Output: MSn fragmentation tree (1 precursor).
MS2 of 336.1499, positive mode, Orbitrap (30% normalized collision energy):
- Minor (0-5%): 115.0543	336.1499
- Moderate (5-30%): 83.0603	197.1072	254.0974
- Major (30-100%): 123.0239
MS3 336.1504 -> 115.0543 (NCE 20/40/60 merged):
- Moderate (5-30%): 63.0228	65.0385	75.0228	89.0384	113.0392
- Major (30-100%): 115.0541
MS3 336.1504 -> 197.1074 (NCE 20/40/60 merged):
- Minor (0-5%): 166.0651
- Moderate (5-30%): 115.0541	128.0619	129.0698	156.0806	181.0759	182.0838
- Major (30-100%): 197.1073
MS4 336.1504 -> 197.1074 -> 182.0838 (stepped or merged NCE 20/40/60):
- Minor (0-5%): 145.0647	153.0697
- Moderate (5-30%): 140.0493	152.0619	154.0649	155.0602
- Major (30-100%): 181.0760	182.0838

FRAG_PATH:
C20H19FN3O+ -(C11H12FN3O)-> C9H7+
C20H19FN3O+ -(C7H6FNO)-> C13H13N2+ -(CH3)-> C12H10N2+
- Adduct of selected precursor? [M+H]+
- Molecular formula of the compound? C20H18FN3O
- Deduced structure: Cn1cc(C2CN(C(=O)c3ccccc3F)Cc3ccccc32)cn1
